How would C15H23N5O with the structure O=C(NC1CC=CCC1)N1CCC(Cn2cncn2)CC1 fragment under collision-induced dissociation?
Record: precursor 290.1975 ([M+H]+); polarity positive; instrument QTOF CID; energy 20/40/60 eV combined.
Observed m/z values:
above 30% of base peak: 98.097 [C6H12N+], 167.130 [C8H15N4+]
5-30%: 79.055 [C6H7+], 81.070 [C6H9+], 193.109 [C9H13N4O+], 290.198 [C15H24N5O+]
Collision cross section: 170.9
